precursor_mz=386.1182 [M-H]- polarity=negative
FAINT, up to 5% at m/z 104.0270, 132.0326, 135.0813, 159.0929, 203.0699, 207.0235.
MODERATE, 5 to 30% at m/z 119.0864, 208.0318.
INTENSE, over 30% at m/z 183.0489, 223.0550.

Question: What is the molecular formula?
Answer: C19H21N3O4S
Question: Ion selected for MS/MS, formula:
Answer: C19H20N3O4S-
Question: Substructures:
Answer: sulfonamide; benzene ring
Question: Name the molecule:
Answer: N-[5-(4-ethoxyphenyl)-1,3,4-oxadiazol-2-yl]-3-(propan-2-yl)benzene-1-sulfonamide
Question: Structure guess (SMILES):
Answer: CCOc1ccc(-c2nnc(NS(=O)(=O)c3cccc(C(C)C)c3)o2)cc1
Question: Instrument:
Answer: Bruker timsTOF Pro 2
Question: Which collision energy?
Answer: 40 eV
Question: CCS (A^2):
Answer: 201.6
